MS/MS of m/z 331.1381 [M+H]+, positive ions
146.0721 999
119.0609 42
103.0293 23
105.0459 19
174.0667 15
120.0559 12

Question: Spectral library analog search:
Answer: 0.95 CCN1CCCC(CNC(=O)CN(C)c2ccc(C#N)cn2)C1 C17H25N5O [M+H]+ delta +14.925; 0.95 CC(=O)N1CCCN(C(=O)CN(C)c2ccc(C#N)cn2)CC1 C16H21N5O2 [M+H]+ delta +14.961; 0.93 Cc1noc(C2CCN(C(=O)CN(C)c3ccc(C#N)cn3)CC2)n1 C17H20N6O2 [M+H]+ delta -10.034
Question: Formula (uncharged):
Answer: C17H16F2N4O
Question: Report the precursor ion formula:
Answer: C17H17F2N4O+
Question: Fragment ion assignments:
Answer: 119.0609 C7H7N2+
Question: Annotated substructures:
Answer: amide, nitrile, benzene ring, pyridine, aryl fluoride
Question: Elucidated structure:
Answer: CN(CC(=O)NCCc1cc(F)cc(F)c1)c1ccc(C#N)cn1
Question: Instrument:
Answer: Bruker timsTOF Pro 2
Question: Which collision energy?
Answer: 40 eV
Question: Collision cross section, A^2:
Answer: 173.3
